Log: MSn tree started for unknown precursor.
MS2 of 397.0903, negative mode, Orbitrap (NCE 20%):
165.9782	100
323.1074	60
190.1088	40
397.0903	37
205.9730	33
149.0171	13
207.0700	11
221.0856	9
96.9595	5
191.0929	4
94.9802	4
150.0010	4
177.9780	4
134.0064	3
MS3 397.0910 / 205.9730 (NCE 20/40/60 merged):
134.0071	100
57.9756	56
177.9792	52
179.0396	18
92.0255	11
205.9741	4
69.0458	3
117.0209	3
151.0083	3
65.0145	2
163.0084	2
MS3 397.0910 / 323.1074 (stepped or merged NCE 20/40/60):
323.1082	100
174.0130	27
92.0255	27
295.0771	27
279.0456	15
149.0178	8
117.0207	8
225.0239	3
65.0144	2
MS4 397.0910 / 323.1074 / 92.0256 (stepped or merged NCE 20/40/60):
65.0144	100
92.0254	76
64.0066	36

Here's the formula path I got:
C18H17N6OS2-, minus C9H13N5 gives C9H4NOS2-
adduct	[M-H]-
formula	C18H18N6OS2
smiles	CCN(CC)c1ncc(C#N)c(NC(=O)CSc2nc3ccccc3s2)n1
